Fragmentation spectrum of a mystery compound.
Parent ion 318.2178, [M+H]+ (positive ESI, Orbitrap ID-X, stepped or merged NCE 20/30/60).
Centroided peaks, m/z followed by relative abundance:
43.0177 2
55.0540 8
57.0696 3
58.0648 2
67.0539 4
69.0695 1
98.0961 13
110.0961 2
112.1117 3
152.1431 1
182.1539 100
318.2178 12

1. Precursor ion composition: C18H28N3O2+
2. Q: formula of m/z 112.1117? C7H14N+
3. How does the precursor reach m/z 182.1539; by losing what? C7H8N2O
4. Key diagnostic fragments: 57.0696 = butyl cation
5. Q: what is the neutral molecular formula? C18H27N3O2
6. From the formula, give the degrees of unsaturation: 7
7. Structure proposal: c1nc(OCC2CCN(CC3CCOC3)CC2)cc(C2CC2)n1
